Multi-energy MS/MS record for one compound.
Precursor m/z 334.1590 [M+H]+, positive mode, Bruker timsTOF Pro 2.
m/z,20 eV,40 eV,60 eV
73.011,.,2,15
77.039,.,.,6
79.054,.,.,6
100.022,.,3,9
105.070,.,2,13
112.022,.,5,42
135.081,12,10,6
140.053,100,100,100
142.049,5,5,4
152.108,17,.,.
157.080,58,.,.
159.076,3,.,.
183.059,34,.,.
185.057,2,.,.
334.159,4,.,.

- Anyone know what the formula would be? C17H23N3O2S
- Resolved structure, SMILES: CCC(NC(=O)NCCc1ccccc1OC)c1nc(C)cs1
